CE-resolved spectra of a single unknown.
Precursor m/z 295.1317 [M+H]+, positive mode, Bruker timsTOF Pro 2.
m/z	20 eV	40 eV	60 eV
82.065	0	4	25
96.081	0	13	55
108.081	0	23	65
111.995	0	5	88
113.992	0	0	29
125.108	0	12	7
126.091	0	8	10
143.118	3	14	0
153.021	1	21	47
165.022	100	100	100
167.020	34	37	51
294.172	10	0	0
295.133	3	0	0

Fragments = 165.022 C8H6ClN2+; 153.021 C7H6ClN2+; 143.118 C7H15N2O+; 126.091 C7H12NO+; 125.108 C7H13N2+; 108.081 C7H10N+; 96.081 C6H10N+; 82.065 C5H8N+
Formula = C14H19ClN4O
Smiles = NCC1(O)CCN(Cc2cnc3ccc(Cl)cn23)CC1
